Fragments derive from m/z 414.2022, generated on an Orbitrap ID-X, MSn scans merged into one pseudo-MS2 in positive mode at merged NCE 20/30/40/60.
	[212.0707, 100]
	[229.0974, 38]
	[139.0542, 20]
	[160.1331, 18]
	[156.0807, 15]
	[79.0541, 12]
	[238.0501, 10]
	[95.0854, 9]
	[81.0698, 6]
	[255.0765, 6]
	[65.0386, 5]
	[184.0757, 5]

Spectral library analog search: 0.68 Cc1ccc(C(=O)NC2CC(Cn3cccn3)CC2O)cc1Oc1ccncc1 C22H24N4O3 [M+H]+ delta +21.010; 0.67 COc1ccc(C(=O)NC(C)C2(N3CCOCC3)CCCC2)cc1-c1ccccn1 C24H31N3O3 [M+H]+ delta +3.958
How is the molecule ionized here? [M+H]+
Which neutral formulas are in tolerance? C22H27N3O5 (-0.4 ppm), C13H29F2N9S2 (-1.5 ppm), C15H27N9O3S (-2.0 ppm), C17H27F4N3O4 (+2.8 ppm), C21H30F2NO3P (+4.3 ppm); 46 CHNOPSFCl formulas within 5 ppm
So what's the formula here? C22H27N3O5
Annotation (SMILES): NC(=O)c1ccccc1Oc1ccc(NC(=O)NC(CCO)C2CCOCC2)cc1
